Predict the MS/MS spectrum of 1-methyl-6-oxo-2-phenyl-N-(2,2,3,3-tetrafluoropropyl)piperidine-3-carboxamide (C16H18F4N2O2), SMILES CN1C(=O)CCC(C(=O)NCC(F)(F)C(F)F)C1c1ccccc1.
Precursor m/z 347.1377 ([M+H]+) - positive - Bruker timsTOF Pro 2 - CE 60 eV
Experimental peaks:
s over 30% at m/z 91.055 115.055 117.071 128.063 129.070 143.050.
m 5 to 30% at m/z 74.004 120.081 127.055 131.086 142.028 157.065 220.075.
w up to 5% at m/z 91.995 138.017 188.107.
